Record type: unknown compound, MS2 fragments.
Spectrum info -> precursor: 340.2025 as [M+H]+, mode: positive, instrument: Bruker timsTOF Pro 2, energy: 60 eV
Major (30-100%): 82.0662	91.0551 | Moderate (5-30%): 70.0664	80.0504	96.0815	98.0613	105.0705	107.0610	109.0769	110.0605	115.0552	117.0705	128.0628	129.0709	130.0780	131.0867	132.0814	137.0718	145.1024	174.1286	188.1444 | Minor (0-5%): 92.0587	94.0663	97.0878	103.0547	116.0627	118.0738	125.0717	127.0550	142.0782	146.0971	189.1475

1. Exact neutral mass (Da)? 339.1947
2. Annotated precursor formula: C20H26N3O2+
3. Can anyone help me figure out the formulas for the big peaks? 188.1444 C13H18N+; 91.0551 C7H7+; 82.0662 C5H8N+
4. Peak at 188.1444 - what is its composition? C13H18N+
5. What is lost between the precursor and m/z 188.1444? C7H8N2O2
6. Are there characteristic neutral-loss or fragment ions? 91.0551 = benzyl/tropylium
7. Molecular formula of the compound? C20H25N3O2
8. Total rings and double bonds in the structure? 10
9. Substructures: amide; benzene ring; piperidine; pyrimidine
10. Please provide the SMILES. Cc1ncn(CC(=O)N2CCC(Cc3ccccc3)CC2)c(=O)c1C
